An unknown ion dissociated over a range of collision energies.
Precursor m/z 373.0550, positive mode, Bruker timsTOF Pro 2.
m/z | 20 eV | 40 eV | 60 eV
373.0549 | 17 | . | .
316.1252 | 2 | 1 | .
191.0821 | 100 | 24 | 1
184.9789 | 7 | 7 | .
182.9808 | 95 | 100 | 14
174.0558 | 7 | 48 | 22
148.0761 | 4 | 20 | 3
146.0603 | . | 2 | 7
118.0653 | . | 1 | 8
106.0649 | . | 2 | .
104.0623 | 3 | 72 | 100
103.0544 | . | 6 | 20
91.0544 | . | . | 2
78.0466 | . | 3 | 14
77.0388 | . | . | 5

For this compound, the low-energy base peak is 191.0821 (C10H11N2O2+) and the high-energy base peak is 104.0623 (C8H8+).
Which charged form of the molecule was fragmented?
[M+H]+
Peak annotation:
191.0821 C10H11N2O2+; 182.9808 C8H8Br+; 174.0558 C10H8NO2+; 148.0761 C9H10NO+; 104.0623 C8H8+; 103.0544 C8H7+; 78.0466 C6H6+
What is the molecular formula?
C18H17BrN2O2
Canonical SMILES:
CC(NC(=O)c1ccc2c(c1)CCC(=O)N2)c1ccc(Br)cc1
